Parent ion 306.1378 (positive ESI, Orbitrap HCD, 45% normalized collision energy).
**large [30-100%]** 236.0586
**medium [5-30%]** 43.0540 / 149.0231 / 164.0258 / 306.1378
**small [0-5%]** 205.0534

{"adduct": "[M+H]+", "candidate_formulas": "C12H21FN3O3P (+0.2 ppm), C14H19N5OS (-1.7 ppm), C14H25ClNO2P (-2.0 ppm), C16H20ClN3O (+3.4 ppm), C10H22ClF2N3O3 (-4.1 ppm); 14 CHNOPSFCl formulas within 5 ppm", "formula": "C16H20ClN3O", "precursor_ion": "C16H21ClN3O+", "fragments": "164.0258 C9H7ClN+; 43.0540 C3H7+"}
